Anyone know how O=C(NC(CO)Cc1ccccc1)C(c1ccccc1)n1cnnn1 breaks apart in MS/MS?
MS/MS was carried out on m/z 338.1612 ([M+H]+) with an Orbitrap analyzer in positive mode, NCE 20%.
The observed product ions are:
91.0544:7[C7H7+] 117.0700:6[C9H9+] 120.0808:4[C8H10N+] 131.0604:9 132.0809:11[C9H10N+] 134.0965:21[C9H12N+] 150.0914:21[C9H12NO+] 190.0864:3[C11H12NO2+] 222.1278:3[C16H16N+] 238.1227:3[C16H16NO+] 240.1383:100[C16H18NO+] 250.1226:3[C17H16NO+] 268.1332:42[C17H18NO2+]
